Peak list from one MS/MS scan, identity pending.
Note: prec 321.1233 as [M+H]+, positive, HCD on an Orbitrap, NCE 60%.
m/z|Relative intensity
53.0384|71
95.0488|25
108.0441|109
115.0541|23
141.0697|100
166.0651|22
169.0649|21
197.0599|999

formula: C19H16N2O3
smiles: Cc1ccc(C=NNC(=O)c2ccccc2Oc2ccccc2)o1
